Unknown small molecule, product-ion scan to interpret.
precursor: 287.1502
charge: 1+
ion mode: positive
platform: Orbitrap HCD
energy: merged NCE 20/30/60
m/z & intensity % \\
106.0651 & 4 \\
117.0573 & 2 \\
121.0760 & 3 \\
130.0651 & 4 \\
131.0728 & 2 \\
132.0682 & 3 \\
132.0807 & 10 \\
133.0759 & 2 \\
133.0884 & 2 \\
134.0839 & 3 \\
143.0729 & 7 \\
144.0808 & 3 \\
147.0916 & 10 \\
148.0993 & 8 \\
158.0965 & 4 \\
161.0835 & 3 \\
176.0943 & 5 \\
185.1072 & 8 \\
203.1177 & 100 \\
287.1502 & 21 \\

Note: [M+H]+ assumed; M = 287.1502 - 1.0073 = 286.1429 Da.
Q: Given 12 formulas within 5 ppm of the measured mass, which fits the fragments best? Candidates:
C15H18N4O2 -0.2 ppm, 100%
C7H20ClFN8O -1.2 ppm, 20%
C8H18N10S -2.6 ppm, 10%
C10H19ClN8 +2.8 ppm, 29%
C12H19FN4O3 -4.2 ppm, 36%
With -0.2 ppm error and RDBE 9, C15H18N4O2 fits the fragments better than the alternatives.
Subformula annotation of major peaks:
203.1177 C12H15N2O+, loss of C3H4N2O
185.1072 C12H13N2+, loss of C3H6N2O2
148.0993 C9H12N2+, loss of C6H7N2O2
147.0916 C9H11N2+, loss of C6H8N2O2
132.0807 C9H10N+, loss of C6H9N3O2
Annotated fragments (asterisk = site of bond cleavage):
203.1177 *C(C)Nc1ccc2c(c1)CCCC(=O)N2
Conclusion: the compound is Cc1noc(C(C)Nc2ccc3c(c2)CCCC(=O)N3)n1, formula C15H18N4O2.
